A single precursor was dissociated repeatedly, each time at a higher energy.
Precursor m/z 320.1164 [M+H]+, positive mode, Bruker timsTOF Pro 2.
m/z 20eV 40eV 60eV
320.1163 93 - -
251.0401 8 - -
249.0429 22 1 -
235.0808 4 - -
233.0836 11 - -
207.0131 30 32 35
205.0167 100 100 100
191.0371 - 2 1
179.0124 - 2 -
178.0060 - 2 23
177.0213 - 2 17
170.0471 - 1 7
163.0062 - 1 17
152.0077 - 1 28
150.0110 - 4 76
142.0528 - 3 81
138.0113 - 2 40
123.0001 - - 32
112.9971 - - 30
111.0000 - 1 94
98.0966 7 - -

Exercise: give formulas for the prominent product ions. 249.0429 C12H10ClN2O2+, 205.0167 C10H6ClN2O+, 177.0213 C9H6ClN2+, 142.0528 C9H6N2+, 111.0000 C6H4Cl+. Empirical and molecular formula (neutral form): C16H18ClN3O2. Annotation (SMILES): CC1(C)CN(C(=O)c2cnn(-c3cccc(Cl)c3)c2)CCO1. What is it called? 4-[1-(3-chlorophenyl)-1H-pyrazole-4-carbonyl]-2,2-dimethylmorpholine.
